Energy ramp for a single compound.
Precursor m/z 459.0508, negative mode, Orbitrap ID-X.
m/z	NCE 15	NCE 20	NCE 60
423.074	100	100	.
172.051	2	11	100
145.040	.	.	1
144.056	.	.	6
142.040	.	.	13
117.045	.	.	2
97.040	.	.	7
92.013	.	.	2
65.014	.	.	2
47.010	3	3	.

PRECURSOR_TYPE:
[M+Cl]-
For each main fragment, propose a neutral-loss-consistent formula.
423.074 C18H14F3N4O3S-
What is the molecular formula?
C18H15F3N4O3S
What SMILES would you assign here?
O=S(=O)(NCCn1ccn2nc(-c3ccco3)cc12)c1ccc(C(F)(F)F)cc1
